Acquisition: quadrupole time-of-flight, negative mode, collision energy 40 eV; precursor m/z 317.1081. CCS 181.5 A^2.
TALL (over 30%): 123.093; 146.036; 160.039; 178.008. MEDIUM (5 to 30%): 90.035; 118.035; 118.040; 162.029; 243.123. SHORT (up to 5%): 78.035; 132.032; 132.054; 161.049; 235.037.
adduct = [M-H]-
candidate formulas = C15H24ClO3P (+0.7 ppm), C15H18N4O2S (+1.0 ppm), C11H23FO7S (+1.6 ppm), C9H18ClF3N6O (-9.1 ppm); 59 CHNOPSFCl formulas within 10 ppm
formula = C15H18N4O2S
fragments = 178.008 C7H4N3OS-, 146.036 C7H4N3O-, 118.040 C6H4N3-, 118.035 C4H8NOS-, 78.035 C5H4N-
groups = amide, thioether, pyridine
smiles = O=C(CSc1nnc(-c2ccncc2)o1)NC1CCCCC1
name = N-cyclohexyl-2-{[5-(pyridin-4-yl)-1,3,4-oxadiazol-2-yl]sulfanyl}acetamide
